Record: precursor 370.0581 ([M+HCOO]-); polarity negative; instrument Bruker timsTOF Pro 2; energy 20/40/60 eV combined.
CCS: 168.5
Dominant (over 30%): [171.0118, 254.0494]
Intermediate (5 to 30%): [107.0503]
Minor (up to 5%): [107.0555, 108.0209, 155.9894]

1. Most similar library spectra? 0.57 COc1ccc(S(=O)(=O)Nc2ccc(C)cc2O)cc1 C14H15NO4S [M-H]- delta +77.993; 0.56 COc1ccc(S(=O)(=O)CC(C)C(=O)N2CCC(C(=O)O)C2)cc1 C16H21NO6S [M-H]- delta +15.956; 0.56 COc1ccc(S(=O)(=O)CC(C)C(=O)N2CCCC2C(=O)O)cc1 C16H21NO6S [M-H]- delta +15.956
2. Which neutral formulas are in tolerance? C12H14F3NO4S (+1.0 ppm), C17H12ClN3O2 (-5.9 ppm), C8H14F3NO9 (-6.7 ppm), C12H20ClNO3S2 (+7.9 ppm); 75 CHNOPSFCl formulas within 10 ppm
3. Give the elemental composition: C12H14F3NO4S
4. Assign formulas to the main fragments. 254.0494 C11H12NO4S-, 171.0118 C7H7O3S-, 107.0503 C7H7O-
5. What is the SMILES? C1CN(S(=O)(=O)c2ccc(OC)cc2)CC1(O)C(F)(F)F
